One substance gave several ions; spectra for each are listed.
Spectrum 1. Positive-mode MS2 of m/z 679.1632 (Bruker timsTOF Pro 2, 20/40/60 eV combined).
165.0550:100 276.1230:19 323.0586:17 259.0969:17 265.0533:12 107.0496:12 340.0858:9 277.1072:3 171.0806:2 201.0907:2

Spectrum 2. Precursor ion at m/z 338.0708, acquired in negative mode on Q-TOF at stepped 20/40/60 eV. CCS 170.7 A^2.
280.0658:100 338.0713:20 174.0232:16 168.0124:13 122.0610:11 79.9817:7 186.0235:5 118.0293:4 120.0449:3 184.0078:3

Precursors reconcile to 339.0780 from 679.1632 as [2M+H]+, 339.0781 from 338.0708 as [M-H]-.
Question: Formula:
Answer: C15H17NO6S
Question: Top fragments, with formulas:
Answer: from the [M-H]- precursor, 280.0658 C13H14NO4S-; 174.0232 C6H8NO3S-; 168.0124 C7H6NO2S-; 122.0610 C7H8NO-; 79.9817 H2NO2S-
Question: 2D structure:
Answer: Cc1cc(S(=O)(=O)NCc2cccc(OCC(=O)O)c2)c(C)o1
